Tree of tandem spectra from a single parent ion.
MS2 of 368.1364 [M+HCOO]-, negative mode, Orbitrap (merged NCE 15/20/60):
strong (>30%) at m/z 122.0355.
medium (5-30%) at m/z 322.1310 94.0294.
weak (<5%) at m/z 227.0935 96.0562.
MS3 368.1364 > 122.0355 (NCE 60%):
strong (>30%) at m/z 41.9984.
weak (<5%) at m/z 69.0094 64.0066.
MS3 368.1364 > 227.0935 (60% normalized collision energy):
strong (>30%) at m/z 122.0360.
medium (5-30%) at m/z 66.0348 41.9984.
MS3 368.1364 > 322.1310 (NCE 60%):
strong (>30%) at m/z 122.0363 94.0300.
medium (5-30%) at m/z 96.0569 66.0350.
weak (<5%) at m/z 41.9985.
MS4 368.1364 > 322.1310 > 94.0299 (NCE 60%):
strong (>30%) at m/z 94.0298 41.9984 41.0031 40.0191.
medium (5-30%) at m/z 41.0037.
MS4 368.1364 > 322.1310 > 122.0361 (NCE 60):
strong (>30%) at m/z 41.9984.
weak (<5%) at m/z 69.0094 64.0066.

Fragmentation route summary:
C18H18N5O4- -(C13H14N2O3)-> C5H4N3O-
C18H18N5O4- -(C6H7NO3)-> C12H11N4O-
C18H18N5O4- -(CH2O2)-> C17H16N5O2- -(C12H12N4O)-> C5H4NO-
C18H18N5O4- -(CH2O2)-> C17H16N5O2- -(C12H12N2O)-> C5H4N3O-
1. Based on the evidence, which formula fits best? C17H17N5O2
2. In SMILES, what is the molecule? c1(NC(=O)Nc2[nH]ncc2C)ccc(Cn2ccccc2=O)cc1
